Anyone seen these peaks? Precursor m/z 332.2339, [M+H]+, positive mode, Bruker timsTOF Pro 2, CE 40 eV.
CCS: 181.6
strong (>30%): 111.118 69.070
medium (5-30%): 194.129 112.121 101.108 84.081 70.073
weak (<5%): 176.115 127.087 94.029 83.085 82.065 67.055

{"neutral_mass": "331.2260", "precursor_ion": "C19H30N3O2+", "diagnostic_ions": "84.081 = tetrahydropyridinium (piperidine type)", "formula": "C19H29N3O2", "rdbe": "7", "groups": "amide, piperidine", "name": "N-[1-(2-cyclopentyl-2-methylpropanoyl)piperidin-4-yl]-1H-pyrrole-2-carboxamide", "smiles": "CC(C)(C(=O)N1CCC(NC(=O)c2ccc[nH]2)CC1)C1CCCC1"}
